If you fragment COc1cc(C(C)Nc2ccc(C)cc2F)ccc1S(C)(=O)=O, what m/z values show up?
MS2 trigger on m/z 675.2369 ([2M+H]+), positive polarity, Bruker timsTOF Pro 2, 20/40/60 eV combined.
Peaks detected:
MAJOR (> 30 %): [151.076, 213.058]
MODERATE (5–30 %): [121.066, 135.045, 150.069]
MINOR (≤ 5 %): [106.065, 134.074]
